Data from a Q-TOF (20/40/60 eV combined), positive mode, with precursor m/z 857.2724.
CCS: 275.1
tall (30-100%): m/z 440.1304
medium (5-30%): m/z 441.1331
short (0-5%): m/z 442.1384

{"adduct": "[2M+Na]+", "formula": "C20H18F3N5O2"}
